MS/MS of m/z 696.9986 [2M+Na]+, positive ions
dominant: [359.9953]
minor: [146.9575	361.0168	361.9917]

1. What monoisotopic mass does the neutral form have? 337.0054
2. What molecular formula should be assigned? C12H10F3NO3S2
3. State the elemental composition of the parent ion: C24H20F6N2NaO6S4+
4. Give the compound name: N-{[2-(difluoromethoxy)-6-fluorophenyl]methyl}thiophene-3-sulfonamide
5. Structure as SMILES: O=S(=O)(NCc1c(F)cccc1OC(F)F)c1ccsc1
6. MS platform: Bruker timsTOF Pro 2
7. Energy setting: 20/40/60 eV combined
8. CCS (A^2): 236.3
